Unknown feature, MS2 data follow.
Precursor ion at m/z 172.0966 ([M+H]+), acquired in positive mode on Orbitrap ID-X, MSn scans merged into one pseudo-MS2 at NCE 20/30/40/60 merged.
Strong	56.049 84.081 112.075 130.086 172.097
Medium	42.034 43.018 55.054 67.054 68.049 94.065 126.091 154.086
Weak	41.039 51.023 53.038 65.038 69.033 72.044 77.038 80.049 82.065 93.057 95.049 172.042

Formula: C8H13NO3
Smiles: CC(=O)N1CCC(C(=O)O)CC1
